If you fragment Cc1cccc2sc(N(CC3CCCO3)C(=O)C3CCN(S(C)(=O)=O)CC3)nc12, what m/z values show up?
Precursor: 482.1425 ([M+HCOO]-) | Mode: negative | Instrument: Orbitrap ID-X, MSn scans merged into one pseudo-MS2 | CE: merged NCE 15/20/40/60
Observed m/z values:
- > 30 %: 44.998, 247.090
- 5–30 %: 41.998, 152.053, 156.026, 162.025, 163.033, 178.032
- ≤ 5 %: 409.134
